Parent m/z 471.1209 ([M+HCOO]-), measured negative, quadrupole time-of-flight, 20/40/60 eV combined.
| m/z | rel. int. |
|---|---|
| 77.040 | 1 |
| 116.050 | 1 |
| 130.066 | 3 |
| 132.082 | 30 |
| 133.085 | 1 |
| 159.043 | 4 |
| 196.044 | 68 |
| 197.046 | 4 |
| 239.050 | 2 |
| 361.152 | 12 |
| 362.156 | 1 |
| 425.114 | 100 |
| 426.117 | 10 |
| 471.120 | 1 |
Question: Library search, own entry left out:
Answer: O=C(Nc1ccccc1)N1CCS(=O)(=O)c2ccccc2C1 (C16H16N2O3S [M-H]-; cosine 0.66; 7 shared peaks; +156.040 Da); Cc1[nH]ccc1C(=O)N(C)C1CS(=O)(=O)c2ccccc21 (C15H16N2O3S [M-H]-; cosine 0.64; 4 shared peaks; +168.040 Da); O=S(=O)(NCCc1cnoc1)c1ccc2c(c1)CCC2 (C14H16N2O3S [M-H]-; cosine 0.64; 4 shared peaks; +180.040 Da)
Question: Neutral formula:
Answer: C20H21F3N2O3S
Question: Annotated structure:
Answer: CC(Cc1ccc(C(F)(F)F)cc1)NC(=O)N1CCS(=O)(=O)c2ccccc2C1
